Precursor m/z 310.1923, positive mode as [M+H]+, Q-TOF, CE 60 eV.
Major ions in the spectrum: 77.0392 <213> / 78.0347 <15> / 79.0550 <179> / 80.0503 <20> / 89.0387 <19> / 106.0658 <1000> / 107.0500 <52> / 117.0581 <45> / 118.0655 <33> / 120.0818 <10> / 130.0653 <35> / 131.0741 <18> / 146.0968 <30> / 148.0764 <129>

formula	C19H23N3O
smiles	CC(=O)Nc1cccc(CN2CCC(c3ccccn3)CC2)c1
